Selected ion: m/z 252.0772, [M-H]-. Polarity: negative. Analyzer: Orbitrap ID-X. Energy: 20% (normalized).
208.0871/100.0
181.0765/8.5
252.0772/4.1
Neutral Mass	253.0851
Candidate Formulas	C11H15ClF3N (-0.1 ppm), C14H11N3O2 (-2.6 ppm), C6H13ClFN7O (-3.7 ppm); 6 CHNOPSFCl formulas within 5 ppm
Formula	C14H11N3O2
Fragments	208.0871 C13H10N3-
Name	4-(1-phenyl-1H-pyrazol-4-yl)-1H-pyrrole-3-carboxylic acid
Smiles	O=C(O)c1c[nH]cc1-c1cnn(-c2ccccc2)c1
